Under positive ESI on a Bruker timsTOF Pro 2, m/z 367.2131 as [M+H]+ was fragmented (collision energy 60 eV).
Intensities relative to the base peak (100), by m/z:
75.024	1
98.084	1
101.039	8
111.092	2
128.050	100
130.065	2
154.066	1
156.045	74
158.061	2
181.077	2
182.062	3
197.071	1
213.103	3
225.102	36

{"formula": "C21H26N4O2", "smiles": "c1cccc2ncc(C(=O)N3CCCN(CC(=O)N4CCCC4)CC3)cc12"}
